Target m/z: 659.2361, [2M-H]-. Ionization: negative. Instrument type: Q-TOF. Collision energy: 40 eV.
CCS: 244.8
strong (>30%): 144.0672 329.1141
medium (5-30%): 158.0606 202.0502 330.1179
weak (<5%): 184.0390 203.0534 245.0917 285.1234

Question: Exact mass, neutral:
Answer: 330.1216
Question: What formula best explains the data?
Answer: C17H18N2O5
Question: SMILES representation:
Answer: O=C(O)CC1CN(C(=O)Cc2coc(-c3ccccc3)n2)CCO1
Question: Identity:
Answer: 2-{4-[2-(2-phenyl-1,3-oxazol-4-yl)acetyl]morpholin-2-yl}acetic acid
